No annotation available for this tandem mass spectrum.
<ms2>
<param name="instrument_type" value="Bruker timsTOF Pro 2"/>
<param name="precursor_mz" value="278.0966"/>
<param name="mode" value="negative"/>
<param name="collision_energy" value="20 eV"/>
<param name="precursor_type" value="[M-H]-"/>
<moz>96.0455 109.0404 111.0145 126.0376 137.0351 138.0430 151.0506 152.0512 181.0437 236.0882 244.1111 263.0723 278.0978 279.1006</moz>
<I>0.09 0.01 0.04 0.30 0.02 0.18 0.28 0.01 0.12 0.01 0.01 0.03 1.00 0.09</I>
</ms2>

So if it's [M-H]-, the molecule itself is 278.0966 + 1.0073 = 279.1039 Da.
26 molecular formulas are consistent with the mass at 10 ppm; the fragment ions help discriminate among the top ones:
C13H17N3O2S -1.0 ppm, 89%
C10H15F2N3O4 +2.9 ppm, 49%
C10H18FN3O3S -5.1 ppm, 89%
C13H14FN3O3 +7.0 ppm, 49%
Fragment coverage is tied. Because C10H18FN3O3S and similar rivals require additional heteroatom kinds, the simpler C13H17N3O2S is chosen (-1.0 ppm; RDBE 7).
Sub-formulas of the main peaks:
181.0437 C8H9N2OS-, loss of C5H7NO
151.0506 C7H7N2O2-, loss of C6H9NS
138.0430 C6H6N2O2-, loss of C7H10NS
126.0376 C6H8NS-, loss of C7H8N2O2
96.0455 C5H6NO-, loss of C8H10N2OS
Substructures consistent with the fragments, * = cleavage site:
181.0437 *C(=O)NCc1nc(C(C)C)cs1
151.0506 *CNC(=O)c1c(C)noc1C
138.0430 *NC(=O)c1c(C)noc1C
126.0376 *c1nc(C(C)C)cs1
Correct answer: Cc1noc(C)c1C(=O)NCc1nc(C(C)C)cs1 with formula C13H17N3O2S
